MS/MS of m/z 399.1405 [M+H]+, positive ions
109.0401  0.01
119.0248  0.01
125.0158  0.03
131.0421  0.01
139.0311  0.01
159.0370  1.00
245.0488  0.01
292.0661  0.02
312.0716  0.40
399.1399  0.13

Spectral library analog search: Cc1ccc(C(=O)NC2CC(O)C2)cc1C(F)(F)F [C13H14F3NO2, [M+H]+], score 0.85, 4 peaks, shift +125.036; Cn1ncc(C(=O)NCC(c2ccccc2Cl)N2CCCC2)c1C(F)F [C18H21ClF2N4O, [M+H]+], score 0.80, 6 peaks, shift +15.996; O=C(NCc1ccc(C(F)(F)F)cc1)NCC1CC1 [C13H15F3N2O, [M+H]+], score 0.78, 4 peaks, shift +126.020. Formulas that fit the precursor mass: C20H25Cl2FN2O (+1.1 ppm), C9H23ClF3N8O2P (+2.5 ppm), C18H21ClF2N4O2 (+2.8 ppm), C19H27O5PS (+3.9 ppm), C10H20ClF5N8O (-9.2 ppm); 158 CHNOPSFCl formulas within 10 ppm. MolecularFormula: C18H21ClF2N4O2. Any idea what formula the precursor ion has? C18H22ClF2N4O2+. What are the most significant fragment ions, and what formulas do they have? 312.0716 C14H13ClF2N3O+. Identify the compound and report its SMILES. Cn1ncc(C(=O)NCC(c2ccccc2Cl)N2CCOCC2)c1C(F)F. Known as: N-[2-(2-chlorophenyl)-2-(morpholin-4-yl)ethyl]-5-(difluoromethyl)-1-methyl-1H-pyrazole-4-carboxamide. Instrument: Bruker timsTOF Pro 2. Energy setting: 20/40/60 eV combined. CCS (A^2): 188.4.
